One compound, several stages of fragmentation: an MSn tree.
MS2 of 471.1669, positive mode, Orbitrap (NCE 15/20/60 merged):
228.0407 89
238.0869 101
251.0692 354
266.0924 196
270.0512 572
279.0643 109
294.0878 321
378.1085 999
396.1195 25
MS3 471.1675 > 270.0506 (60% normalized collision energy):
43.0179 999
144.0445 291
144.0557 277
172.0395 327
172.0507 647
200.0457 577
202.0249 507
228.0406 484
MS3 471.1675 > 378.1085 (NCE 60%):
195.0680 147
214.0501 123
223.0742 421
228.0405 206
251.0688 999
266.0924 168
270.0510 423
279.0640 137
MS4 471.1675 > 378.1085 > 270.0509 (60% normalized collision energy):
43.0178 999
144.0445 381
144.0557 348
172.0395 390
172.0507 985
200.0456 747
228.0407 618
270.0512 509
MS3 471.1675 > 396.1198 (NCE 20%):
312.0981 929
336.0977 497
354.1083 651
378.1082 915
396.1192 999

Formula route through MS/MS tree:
C26H23N4O5+ -(C13H15NO)-> C13H8N3O4+
C26H23N4O5+ -(C6H7N)-> C20H16N3O5+ -(C7H8O)-> C13H8N3O4+
C26H23N4O5+ -(C3H7O2)-> C23H16N4O3+
- What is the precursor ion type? [M+H]+
- Elemental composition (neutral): C26H22N4O5
- SMILES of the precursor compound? COc1ccc(C2CC(c3c(O)cc(C)oc3=O)=Nc3c(C(=O)Nc4ccccc4)cnn32)cc1
